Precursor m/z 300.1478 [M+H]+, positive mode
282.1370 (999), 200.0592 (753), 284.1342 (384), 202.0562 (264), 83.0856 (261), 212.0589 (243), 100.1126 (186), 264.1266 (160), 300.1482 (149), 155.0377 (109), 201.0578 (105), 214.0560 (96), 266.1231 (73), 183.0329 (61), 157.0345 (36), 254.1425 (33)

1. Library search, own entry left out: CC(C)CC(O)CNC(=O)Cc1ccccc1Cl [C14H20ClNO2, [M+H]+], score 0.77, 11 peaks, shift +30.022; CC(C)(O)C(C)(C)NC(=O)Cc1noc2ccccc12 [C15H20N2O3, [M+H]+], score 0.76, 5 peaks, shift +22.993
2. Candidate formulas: C9H19F2N5O4 (0.0 ppm), C14H22ClN3O2 (+1.6 ppm), C13H22N3O3P (+2.2 ppm), C12H26FNO2S2 (+5.4 ppm); 27 CHNOPSFCl formulas within 10 ppm
3. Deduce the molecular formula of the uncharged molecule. C14H22ClN3O2
4. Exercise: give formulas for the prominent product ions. 282.1370 C14H21ClN3O+, 212.0589 C9H11ClN3O+, 200.0592 C8H11ClN3O+, 100.1126 C6H14N+, 83.0856 C6H11+
5. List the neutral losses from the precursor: H2O (water) to 282.1370
6. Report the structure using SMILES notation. CC(C)CC(O)CNC(=O)c1nc(C(C)C)ncc1Cl
7. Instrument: Bruker timsTOF Pro 2
8. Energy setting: 20 eV
9. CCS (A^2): 174.3
